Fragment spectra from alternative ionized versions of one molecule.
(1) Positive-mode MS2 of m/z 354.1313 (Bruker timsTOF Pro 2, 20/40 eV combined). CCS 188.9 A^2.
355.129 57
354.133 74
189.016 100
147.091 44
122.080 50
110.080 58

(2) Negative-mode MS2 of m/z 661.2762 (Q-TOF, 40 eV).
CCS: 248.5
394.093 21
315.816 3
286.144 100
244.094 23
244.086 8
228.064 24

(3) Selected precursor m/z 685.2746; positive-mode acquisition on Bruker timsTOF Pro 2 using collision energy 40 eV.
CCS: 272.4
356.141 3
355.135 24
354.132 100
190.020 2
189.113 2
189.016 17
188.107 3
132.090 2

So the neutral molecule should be 331.1421 from 354.1313 as [M+Na]+, 331.1417 from 661.2762 as [2M-H]-, 331.1427 from 685.2746 as [2M+Na]+.
FORMULA: C18H21NO5
FRAGMENTS: from the [2M-H]- precursor, 286.144 C17H20NO3-
SMILES: Cc1coc(CC(=O)O)c1C(=O)N(C)c1ccc(OC(C)C)cc1
